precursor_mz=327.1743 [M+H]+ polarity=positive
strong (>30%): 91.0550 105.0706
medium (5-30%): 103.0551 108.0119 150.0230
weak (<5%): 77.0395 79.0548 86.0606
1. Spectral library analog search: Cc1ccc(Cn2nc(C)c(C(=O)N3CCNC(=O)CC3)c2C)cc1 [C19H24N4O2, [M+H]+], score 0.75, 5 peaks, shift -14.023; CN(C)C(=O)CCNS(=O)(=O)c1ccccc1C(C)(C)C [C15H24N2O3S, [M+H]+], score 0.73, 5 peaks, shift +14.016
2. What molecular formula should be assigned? C16H26N2O3S
3. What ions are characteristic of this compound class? 91.0550 = benzyl/tropylium, 77.0395 = phenyl
4. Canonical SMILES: CN(C)S(=O)(=O)CC(=O)NC(Cc1ccccc1)C(C)(C)C
5. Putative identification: N-(3,3-dimethyl-1-phenylbutan-2-yl)-2-(dimethylsulfamoyl)acetamide
6. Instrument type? Bruker timsTOF Pro 2
7. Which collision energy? 40 eV
8. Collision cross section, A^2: 172.3
